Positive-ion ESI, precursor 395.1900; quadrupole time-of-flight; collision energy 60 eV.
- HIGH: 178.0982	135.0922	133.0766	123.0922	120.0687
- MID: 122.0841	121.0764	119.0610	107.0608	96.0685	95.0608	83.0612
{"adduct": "[M+H]+", "formula": "C19H24F2N4O3", "smiles": "COc1ccc(CCNC(=O)N2CCC(c3nccn3C)C2)cc1OC(F)F"}
